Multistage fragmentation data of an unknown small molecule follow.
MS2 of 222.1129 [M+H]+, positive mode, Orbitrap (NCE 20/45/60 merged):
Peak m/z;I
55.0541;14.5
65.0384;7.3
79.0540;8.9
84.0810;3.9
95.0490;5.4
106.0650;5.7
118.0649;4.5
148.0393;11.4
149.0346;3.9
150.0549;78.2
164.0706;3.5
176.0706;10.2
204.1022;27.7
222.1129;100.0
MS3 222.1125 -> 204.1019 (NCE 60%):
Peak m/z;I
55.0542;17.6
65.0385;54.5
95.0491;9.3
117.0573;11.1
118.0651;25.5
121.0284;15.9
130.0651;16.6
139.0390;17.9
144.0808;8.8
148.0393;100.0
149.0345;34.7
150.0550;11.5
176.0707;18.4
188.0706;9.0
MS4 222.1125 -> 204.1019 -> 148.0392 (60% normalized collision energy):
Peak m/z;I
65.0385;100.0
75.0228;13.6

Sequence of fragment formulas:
C12H16NO3+ -(H2O)-> C12H14NO2+ -(C4H8)-> C8H6NO2+
Formula	C12H15NO3
Smiles	O=C(O)c1ccc(N2CCC(O)CC2)cc1
